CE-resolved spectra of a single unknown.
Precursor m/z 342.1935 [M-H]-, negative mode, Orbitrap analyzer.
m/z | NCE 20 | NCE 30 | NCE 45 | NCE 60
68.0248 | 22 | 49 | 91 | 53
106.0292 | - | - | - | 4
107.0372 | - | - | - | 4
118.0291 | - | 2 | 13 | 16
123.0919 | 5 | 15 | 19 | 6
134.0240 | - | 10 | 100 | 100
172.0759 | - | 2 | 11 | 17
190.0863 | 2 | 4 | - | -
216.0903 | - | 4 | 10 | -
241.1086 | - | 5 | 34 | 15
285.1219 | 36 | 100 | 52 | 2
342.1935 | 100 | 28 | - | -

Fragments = 285.1219 C14H15N5O2-; 241.1086 C13H13N4O-; 118.0291 C7H4NO-; 68.0248 C2H2N3-
Formula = C18H25N5O2
Smiles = CCCCOc1ccc(NC(=O)N2CCC(n3ccnn3)CC2)cc1
Name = N-(4-butoxyphenyl)-4-(1H-1,2,3-triazol-1-yl)piperidine-1-carboxamide
